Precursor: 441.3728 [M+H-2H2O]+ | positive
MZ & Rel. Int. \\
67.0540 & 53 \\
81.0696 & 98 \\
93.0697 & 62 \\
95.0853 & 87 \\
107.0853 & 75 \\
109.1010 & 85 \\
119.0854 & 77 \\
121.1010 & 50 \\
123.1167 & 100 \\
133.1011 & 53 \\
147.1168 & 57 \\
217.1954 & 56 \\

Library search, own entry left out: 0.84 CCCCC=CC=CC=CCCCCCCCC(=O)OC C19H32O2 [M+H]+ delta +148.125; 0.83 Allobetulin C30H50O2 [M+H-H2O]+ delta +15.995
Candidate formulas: C30H52O4 (+0.2 ppm), C23H52N6O2S (-1.2 ppm), C21H46F2N10 (-1.8 ppm); 11 CHNOPSFCl formulas within 5 ppm
Molecular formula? C30H52O4
Assign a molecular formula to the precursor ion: C30H49O2+
Name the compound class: Prenol lipids / Triterpenoids
Natural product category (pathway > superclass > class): Terpenoids; Triterpenoids
Identify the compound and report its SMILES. CC(C)=CCCC(C)(O)C1CCC2(C)C1C(O)CC1C3(C)CCC(O)C(C)(C)C3C(O)CC12C
Library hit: Protopanaxatriol
Organism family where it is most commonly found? Araliaceae
Which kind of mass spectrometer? Orbitrap ID-X
Which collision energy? stepped or merged NCE 20/30/60
